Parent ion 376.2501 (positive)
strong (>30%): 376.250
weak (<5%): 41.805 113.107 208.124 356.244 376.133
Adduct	[M+H]+
Candidate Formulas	C20H38FNS2 (-0.4 ppm), C20H30FN5O (-1.6 ppm), C17H31F2N5O2 (-4.7 ppm); 11 CHNOPSFCl formulas within 5 ppm
Formula	C20H30FN5O
Precursor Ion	C20H31FN5O+
Groups	tertiary amine, piperidine, piperazine, pyrimidine, aryl fluoride, alkyne
Smiles	CCc1ncnc(N2CCC(OCC#CCN3CCN(C)CC3)CC2)c1F
Instrument	Orbitrap ID-X
Collision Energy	20% (normalized)
